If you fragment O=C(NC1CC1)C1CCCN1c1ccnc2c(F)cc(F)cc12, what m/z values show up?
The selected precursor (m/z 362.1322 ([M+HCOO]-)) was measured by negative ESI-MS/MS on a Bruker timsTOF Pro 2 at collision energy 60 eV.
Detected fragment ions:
144.0253	100
164.0302	27
178.0476	16
179.0436	3
190.0342	62
203.0422	7
205.0584	10
231.0360	15
233.0866	3
Collision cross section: 183.2
